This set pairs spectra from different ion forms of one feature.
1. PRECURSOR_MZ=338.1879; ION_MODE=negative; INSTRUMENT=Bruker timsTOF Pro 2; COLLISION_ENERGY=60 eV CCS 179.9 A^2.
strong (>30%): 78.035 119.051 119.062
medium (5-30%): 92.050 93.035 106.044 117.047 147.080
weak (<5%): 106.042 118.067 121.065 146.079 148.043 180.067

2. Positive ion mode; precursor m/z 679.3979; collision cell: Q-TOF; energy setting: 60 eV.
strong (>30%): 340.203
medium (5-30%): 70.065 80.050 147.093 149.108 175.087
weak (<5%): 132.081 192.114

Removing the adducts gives 339.1952 from 338.1879 as [M-H]-, 339.1953 from 679.3979 as [2M+H]+.
Q: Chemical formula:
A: C20H25N3O2
Q: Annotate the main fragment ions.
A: from the [2M+H]+ precursor, 340.203 C20H26N3O2+, 175.087 C10H11N2O+, 149.108 C9H13N2+, 147.093 C9H11N2+, 70.065 C4H8N+
Q: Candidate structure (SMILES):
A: N(C(=O)N1CCCC1c1ccncc1)C(C)CCc1ccc(O)cc1
